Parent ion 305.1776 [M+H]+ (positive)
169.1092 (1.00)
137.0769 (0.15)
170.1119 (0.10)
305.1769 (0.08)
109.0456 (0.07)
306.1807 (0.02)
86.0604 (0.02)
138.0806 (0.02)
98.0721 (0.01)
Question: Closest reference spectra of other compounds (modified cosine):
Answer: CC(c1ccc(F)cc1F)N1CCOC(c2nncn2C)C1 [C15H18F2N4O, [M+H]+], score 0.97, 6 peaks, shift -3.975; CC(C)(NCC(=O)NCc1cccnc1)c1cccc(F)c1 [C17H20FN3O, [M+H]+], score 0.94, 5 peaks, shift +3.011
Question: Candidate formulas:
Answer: C16H21FN4O (+1.3 ppm), C10H23F3N4O3 (-6.3 ppm), C13H25FN4OS (-9.8 ppm); 18 CHNOPSFCl formulas within 10 ppm
Question: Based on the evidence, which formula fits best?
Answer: C16H21FN4O
Question: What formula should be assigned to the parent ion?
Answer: C16H22FN4O+
Question: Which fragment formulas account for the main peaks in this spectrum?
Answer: 169.1092 C7H13N4O+, 137.0769 C9H10F+, 109.0456 C7H6F+
Question: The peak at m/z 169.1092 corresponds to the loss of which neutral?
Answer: C9H9F
Question: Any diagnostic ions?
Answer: 109.0456 = fluorobenzyl
Question: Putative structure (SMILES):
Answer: CCC(c1ccc(F)cc1)N1CCOC(c2nncn2C)C1
Question: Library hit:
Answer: 4-[1-(4-fluorophenyl)propyl]-2-(4-methyl-4H-1,2,4-triazol-3-yl)morpholine
Question: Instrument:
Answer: Bruker timsTOF Pro 2
Question: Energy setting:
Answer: 20 eV
Question: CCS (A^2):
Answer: 168.4
